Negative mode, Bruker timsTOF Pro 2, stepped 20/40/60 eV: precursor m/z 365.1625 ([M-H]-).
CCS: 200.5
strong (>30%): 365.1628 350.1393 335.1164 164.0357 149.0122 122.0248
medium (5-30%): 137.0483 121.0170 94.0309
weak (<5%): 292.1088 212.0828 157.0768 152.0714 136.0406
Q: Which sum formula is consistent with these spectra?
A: C20H22N4O3
Q: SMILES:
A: COc1ccc(NC(=O)CNc2cc(-n3cccn3)ccc2C)cc1OC
